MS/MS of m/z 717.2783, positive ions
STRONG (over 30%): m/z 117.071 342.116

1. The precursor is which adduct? [2M+H]+
2. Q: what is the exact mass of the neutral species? 358.1351
3. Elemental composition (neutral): C19H22N2O3S
4. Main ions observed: 342.116 C19H20NO3S+; 117.071 C9H9+
5. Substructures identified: amide; sulfone; primary amine; benzene ring
6. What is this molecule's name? N-{[4-(1-aminoethyl)phenyl]methyl}-5-methyl-1,1-dioxo-2,3-dihydro-1lambda6-benzothiophene-2-carboxamide
7. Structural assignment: Cc1ccc2c(c1)CC(C(=O)NCc1ccc(C(C)N)cc1)S2(=O)=O
8. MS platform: Bruker timsTOF Pro 2
9. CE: 40 eV
10. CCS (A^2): 261.6
